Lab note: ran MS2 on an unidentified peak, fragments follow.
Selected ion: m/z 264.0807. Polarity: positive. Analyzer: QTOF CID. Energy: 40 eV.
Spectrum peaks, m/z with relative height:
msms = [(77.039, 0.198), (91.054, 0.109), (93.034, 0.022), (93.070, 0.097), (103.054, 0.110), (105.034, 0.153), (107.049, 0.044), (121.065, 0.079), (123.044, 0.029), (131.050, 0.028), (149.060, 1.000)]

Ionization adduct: [M+H]+. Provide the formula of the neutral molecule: C12H13N3O2S. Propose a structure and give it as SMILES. Cc1nsc(NCc2cccc3c2OCCO3)n1. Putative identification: N-[(2,3-dihydro-1,4-benzodioxin-5-yl)methyl]-3-methyl-1,2,4-thiadiazol-5-amine.
